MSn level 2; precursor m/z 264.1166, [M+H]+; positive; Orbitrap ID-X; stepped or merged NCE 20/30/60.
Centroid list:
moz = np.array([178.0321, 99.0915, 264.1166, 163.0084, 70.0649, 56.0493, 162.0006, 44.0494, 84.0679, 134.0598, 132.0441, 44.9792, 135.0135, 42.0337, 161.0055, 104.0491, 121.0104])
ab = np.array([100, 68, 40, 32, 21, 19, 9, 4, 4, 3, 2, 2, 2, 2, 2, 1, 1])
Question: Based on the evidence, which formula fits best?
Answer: C13H17N3OS
Question: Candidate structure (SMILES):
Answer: COc1ccc2nc(CN3CCNCC3)sc2c1
